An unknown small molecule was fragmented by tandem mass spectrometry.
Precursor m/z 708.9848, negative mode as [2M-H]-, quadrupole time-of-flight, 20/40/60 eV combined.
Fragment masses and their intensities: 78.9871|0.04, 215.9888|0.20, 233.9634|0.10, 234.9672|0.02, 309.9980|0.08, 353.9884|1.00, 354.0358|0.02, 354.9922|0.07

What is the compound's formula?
C11H14ClNO6S2
Contained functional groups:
carboxylic acid; sulfone; sulfonamide; benzene ring; aryl chloride
Canonical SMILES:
CC(CS(C)(=O)=O)NS(=O)(=O)c1cc(Cl)cc(C(=O)O)c1
